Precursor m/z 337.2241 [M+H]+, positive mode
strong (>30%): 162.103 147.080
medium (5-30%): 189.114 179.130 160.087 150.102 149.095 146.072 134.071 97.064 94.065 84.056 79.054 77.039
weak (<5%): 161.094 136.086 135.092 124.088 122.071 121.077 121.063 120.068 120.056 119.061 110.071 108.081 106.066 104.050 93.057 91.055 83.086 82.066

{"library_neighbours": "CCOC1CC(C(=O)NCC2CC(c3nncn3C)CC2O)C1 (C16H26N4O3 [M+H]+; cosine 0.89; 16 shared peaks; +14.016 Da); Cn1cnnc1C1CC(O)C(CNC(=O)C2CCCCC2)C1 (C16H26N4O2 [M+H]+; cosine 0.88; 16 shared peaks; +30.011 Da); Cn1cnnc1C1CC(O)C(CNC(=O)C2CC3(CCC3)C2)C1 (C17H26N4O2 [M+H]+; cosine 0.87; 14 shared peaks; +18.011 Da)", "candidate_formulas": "C17H28N4O3 (+2.0 ppm), C17H28F4N2 (-6.1 ppm), C15H27F3N4O (+9.3 ppm), C22H28N2O (-9.9 ppm); 18 CHNOPSFCl formulas within 10 ppm", "formula": "C17H28N4O3", "precursor_ion": "C17H29N4O3+", "smiles": "Cn1cnnc1C1CC(O)C(CNC(=O)COCC2CCCC2)C1", "name": "2-(cyclopentylmethoxy)-N-{[(1R,2R,4S)-2-hydroxy-4-(4-methyl-4H-1,2,4-triazol-3-yl)cyclopentyl]methyl}acetamide", "instrument": "Bruker timsTOF Pro 2", "collision_energy": "60 eV", "ccs": "190.0"}
